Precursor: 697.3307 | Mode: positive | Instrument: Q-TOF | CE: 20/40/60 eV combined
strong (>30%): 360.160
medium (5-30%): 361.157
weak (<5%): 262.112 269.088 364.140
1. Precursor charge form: [2M+Na]+
2. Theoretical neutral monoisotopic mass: 337.1712
3. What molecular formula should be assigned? C18H27NO3S
4. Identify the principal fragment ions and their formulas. 360.160 C18H27NNaO3S+
